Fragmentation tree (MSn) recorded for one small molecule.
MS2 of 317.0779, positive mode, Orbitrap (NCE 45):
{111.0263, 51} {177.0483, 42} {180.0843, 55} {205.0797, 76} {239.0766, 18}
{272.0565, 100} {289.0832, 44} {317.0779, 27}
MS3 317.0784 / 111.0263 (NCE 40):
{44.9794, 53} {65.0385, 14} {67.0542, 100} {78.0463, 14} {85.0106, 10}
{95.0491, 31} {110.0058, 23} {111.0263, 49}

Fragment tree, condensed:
C16H17N2OS2+, minus C10H10N2OS gives C6H7S+
- Which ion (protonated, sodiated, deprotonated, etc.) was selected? [M+H]+
- Formula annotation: C16H16N2OS2
- 2D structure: CC1N=C(c2cccs2)c2c(sc3c2CCCC3)NC1=O
